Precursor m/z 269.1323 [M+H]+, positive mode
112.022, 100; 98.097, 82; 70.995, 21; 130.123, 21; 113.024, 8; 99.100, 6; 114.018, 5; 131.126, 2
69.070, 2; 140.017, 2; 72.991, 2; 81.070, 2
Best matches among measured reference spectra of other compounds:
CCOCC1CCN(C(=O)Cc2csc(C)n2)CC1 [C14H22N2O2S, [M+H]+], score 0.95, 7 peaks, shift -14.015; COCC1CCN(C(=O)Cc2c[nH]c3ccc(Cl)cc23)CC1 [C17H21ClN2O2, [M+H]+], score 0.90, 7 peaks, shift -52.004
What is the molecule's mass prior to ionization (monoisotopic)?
268.1245
Formula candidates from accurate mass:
C13H17F5 (-0.1 ppm), C21H16 (-0.7 ppm), C13H20N2O2S (+1.8 ppm), C9H20N2O7 (-7.6 ppm), C14H21O3P (+8.2 ppm); 18 CHNOPSFCl formulas within 10 ppm
MolecularFormula:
C13H20N2O2S
Anyone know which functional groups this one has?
amide; methoxy; piperidine; thiazole
Canonical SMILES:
COCC1CCN(C(=O)Cc2csc(C)n2)CC1
MS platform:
Bruker timsTOF Pro 2
CE:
40 eV
CCS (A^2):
164.2
